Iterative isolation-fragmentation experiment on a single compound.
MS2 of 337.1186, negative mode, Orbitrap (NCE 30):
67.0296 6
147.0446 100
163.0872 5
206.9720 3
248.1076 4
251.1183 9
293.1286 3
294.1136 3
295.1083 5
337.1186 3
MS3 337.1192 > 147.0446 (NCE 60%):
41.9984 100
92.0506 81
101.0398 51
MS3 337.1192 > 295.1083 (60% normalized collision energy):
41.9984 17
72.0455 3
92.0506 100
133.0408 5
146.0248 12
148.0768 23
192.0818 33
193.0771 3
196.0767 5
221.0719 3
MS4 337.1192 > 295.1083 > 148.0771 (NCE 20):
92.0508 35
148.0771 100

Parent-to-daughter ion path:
C19H17N2O4- -(C10H10N2O2)-> C9H7O2-
C19H17N2O4- -(C2H2O)-> C17H15N2O3- -(C8H5NO2)-> C9H10NO-
ADDUCT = [M-H]-
FORMULA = C19H18N2O4
SMILES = C(=O)(CC1OC(=O)c2ccccc21)Nc1ccc(NC(=O)CC)cc1
